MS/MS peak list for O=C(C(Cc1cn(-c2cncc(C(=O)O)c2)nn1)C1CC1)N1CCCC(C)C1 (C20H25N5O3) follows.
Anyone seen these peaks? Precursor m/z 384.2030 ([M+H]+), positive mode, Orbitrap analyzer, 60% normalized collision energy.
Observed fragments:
140.0341	100.0
55.0542	93.2 (C4H7+)
91.0541	83.8
81.0697	49.0 (C6H9+)
149.0344	48.2
151.0501	43.0
213.0659	28.8
201.0657	27.9
